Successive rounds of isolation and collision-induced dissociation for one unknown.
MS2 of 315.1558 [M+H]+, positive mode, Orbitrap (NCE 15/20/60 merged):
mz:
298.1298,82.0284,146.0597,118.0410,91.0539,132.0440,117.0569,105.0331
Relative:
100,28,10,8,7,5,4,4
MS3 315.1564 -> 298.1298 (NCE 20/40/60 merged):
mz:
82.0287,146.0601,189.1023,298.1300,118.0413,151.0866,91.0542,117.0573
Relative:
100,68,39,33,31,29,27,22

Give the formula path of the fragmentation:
C15H19N6O2+ -(H3N)-> C15H16N5O2+
FORMULA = C15H18N6O2
SMILES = Cn1nncc1C(=O)N1CCN(c2ccc(C(N)=O)cc2)CC1
